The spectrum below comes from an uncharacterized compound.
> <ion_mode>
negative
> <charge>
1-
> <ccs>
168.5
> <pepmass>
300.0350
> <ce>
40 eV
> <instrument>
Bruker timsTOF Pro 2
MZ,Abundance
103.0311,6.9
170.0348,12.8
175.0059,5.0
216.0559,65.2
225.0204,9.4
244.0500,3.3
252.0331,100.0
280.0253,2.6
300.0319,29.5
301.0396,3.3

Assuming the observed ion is [M-H]-, M is 300.0350 + 1.0073 = 301.0423 Da.
formula_candidates=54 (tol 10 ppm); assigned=C15H9ClFN3O; error=+1.5 ppm; rdbe=12
Candidate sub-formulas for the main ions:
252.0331 C14H7ClN3-, loss of CHFO
244.0500 C15H6N3O-, loss of ClFH2
216.0559 C14H6N3-, loss of CH2ClFO
170.0348 C9H4N3O-, loss of C6H4ClF
Substructures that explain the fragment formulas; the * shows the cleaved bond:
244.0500 *c1cccc(*)c1C=Cc1nc2cnccc2c(=O)[nH]1
170.0348 *C=Cc1nc2cnccc2c(=O)[nH]1
These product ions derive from O=c1[nH]c(C=Cc2c(F)cccc2Cl)nc2cnccc12, molecular formula C15H9ClFN3O.
